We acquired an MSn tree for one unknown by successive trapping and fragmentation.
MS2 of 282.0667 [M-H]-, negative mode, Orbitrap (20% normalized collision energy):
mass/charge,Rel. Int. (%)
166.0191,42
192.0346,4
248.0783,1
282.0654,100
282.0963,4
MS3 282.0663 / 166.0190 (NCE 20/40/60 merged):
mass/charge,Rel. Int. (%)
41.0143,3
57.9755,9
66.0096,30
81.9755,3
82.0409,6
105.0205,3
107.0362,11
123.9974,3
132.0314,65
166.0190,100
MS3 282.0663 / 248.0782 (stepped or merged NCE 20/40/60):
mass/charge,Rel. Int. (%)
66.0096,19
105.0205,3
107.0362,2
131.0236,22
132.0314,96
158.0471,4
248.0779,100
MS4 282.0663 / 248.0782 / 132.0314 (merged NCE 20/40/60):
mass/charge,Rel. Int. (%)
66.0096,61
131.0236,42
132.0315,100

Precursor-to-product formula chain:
C10H12N5O3S-, minus C5H8O3 gives C5H4N5S-
C10H12N5O3S-, minus H2S gives C10H10N5O3-, minus C5H8O3 gives C5H2N5-
FORMULA: C10H13N5O3S
SMILES: n1c(N)nc2c(ncn2C2CC(O)C(CO)O2)c1S
